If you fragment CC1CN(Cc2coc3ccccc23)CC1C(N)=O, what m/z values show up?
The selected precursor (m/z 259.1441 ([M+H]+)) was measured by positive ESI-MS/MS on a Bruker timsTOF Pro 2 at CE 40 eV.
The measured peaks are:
131.050/100
103.055/19
77.040/6
176.094/5
